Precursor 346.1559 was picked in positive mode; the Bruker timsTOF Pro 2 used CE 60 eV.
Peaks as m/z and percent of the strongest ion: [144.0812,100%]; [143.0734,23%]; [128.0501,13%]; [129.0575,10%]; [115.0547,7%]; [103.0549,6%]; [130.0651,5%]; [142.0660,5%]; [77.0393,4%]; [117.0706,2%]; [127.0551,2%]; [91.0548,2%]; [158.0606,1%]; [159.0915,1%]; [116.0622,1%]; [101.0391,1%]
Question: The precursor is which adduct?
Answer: [M+H]+
Question: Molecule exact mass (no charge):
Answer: 345.1477
Question: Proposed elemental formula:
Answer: C21H19N3O2
Question: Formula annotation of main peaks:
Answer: 144.0812 C10H10N+, 143.0734 C10H9N+, 128.0501 C9H6N+
Question: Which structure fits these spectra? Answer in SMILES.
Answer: Cc1cc(C(=O)N2CCc3c(cccc3C(N)=O)C2)c2ccccc2n1
